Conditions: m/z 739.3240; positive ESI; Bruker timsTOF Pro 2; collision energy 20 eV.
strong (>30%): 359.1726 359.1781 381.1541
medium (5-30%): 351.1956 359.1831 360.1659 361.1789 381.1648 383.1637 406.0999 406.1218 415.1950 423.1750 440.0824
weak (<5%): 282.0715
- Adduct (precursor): [2M+Na]+
- Give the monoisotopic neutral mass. 358.1681
- What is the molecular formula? C23H22N2O2
